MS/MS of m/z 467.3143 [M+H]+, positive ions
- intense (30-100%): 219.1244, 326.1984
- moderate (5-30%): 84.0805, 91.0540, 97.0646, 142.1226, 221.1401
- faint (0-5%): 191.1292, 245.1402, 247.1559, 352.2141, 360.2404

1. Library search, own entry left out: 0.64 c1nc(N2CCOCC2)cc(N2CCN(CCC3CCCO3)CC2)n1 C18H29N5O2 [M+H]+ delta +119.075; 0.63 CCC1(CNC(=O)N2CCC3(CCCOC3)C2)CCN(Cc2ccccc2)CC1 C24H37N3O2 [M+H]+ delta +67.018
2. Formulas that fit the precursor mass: C28H44F2OS (-2.3 ppm), C17H40FN10O2P (+2.8 ppm), C26H38N6O2 (+3.0 ppm), C18H42N8O4S (+4.4 ppm); 36 CHNOPSFCl formulas within 5 ppm
3. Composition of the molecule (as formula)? C26H38N6O2
4. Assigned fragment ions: 326.1984 C18H24N5O+; 219.1244 C11H15N4O+; 84.0805 C5H10N+
5. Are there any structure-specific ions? 91.0540 = benzyl/tropylium
6. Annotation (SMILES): CC(C)CNc1nc(N2CCN(CC3CCCOC3)CC2)ncc1C(=O)NCc1ccccc1
7. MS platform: Orbitrap ID-X
8. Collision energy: NCE 45
